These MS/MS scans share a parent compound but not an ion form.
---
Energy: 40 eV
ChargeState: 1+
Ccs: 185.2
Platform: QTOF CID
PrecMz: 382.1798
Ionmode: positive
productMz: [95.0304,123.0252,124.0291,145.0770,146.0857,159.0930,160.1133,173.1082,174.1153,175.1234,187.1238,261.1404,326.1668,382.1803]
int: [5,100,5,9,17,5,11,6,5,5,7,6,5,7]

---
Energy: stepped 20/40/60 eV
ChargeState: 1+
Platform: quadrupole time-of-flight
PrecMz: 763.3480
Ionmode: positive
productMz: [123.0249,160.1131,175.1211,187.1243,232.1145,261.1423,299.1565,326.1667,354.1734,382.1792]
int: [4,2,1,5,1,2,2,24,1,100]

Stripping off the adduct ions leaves 381.1725 from 382.1798 as [M+H]+; 381.1704 from 763.3480 as [2M+H]+.
1. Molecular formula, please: C19H20FN7O
2. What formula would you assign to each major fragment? from the [2M+H]+ precursor, 382.1792 C19H21FN7O+
3. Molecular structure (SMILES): O=C(NCC12CCCC1CN(c1ccc3nnnn3n1)C2)c1ccccc1F
